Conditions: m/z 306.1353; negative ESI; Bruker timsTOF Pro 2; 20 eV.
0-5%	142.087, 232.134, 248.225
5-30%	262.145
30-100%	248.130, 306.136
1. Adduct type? [M-H]-
2. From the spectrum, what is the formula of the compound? C16H21NO5
3. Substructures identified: carboxylic acid; amide; benzene ring
4. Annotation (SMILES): Cc1cc(OCC(=O)O)ccc1NC(=O)C1(C)CCCOC1
